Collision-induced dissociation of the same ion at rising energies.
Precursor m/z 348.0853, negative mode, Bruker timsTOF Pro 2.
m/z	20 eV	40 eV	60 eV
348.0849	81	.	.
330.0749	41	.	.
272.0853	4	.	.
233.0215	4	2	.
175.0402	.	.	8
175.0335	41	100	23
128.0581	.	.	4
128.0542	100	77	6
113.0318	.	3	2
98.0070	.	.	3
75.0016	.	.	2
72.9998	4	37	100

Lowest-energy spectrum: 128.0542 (C6H10NS-) on top. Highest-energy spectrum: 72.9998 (C2H3NS-) on top.
{"adduct": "[M-H]-", "fragments": "330.0749 C16H16N3OS2-, 175.0335 C9H7N2S-, 128.0542 C6H10NS-, 72.9998 C2H3NS-", "formula": "C16H19N3O2S2", "smiles": "CC1(C)CN(C(=O)Nc2cc(-c3ccccc3)ns2)CCS1=O", "name": "2,2-dimethyl-1-oxo-N-(3-phenyl-1,2-thiazol-5-yl)-1lambda4-thiomorpholine-4-carboxamide"}
